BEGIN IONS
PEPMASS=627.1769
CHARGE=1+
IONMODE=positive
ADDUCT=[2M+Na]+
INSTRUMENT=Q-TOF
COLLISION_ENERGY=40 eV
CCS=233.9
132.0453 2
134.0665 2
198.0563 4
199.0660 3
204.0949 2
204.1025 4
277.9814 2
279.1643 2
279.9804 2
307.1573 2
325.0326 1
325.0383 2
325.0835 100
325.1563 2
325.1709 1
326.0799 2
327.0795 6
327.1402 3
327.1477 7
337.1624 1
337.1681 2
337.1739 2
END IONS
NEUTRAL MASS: 302.0936
FORMULA: C12H18N2O5S
GROUPS: amide, methoxy, sulfonamide, pyrrolidine, furan
SMILES: CNC(=O)C1(COC)CCCN1S(=O)(=O)c1ccoc1
